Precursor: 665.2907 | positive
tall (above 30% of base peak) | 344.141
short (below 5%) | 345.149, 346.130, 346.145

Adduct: [2M+Na]+
Formula: C16H23N3O2S
Instrument: Bruker timsTOF Pro 2
Collision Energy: 40 eV
Ccs: 237.1
